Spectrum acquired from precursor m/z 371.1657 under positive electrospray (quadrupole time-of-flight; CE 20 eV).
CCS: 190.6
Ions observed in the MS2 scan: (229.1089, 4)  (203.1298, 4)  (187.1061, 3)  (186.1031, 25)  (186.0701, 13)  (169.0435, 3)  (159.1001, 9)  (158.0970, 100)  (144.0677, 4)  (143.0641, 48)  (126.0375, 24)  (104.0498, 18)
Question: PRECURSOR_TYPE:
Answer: [M+H]+
Question: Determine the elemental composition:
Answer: C18H22N6OS
Question: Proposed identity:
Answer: 3-[2-(1-phenyl-1H-1,2,3-triazol-4-yl)propan-2-yl]-1-[1-(1,3-thiazol-2-yl)propyl]urea
Question: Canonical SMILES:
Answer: CCC(NC(=O)NC(C)(C)c1cn(-c2ccccc2)nn1)c1nccs1
